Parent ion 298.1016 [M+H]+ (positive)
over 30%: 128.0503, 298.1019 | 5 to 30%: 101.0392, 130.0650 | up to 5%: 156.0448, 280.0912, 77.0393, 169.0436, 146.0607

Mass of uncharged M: 297.0936. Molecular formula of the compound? C16H15N3OS. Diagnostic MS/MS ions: 77.0393 = phenyl. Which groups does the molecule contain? amide, benzene ring, pyridine, thiazole. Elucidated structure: c1(C(=O)Nc2nc(CC)c(C)s2)ccc2ccccc2n1. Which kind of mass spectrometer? Bruker timsTOF Pro 2. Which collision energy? 20/40/60 eV combined.
